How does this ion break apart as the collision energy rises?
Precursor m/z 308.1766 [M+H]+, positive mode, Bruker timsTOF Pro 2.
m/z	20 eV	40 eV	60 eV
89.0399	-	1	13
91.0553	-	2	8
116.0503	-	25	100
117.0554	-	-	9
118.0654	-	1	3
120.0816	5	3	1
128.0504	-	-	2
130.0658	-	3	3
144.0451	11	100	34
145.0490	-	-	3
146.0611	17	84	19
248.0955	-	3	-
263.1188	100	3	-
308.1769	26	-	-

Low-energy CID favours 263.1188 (C17H15N2O+), whereas high-energy CID favours 116.0503 (C8H6N+).
Fragments	263.1188 C17H15N2O+, 146.0611 C9H8NO+, 144.0451 C9H6NO+, 116.0503 C8H6N+, 89.0399 C7H5+
Formula	C19H21N3O
Smiles	Cc1ccc(NC(=O)c2ccc3[nH]ccc3c2)c(CN(C)C)c1
Name	N-{2-[(dimethylamino)methyl]-4-methylphenyl}-1H-indole-5-carboxamide
